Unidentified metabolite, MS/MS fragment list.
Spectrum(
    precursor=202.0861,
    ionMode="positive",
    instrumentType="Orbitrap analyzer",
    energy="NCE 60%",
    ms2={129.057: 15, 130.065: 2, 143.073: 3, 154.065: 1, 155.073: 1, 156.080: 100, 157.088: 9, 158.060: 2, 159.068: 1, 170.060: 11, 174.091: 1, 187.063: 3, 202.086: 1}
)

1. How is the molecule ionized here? [M+H]+
2. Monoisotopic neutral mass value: 201.0790
3. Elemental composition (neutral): C12H11NO2
4. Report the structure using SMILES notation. c1(C(C)C(=O)O)cnc2ccccc2c1
5. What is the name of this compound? 2-(quinolin-3-yl)propanoic acid
